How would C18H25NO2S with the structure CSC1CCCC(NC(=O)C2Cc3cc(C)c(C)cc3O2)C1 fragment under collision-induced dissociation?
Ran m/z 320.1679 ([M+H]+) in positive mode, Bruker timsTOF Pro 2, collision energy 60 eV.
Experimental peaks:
147.0811(18), 119.0861(100), 117.0703(8), 104.0623(6), 91.0546(23), 81.0708(18), 79.0548(15), 77.0392(6)
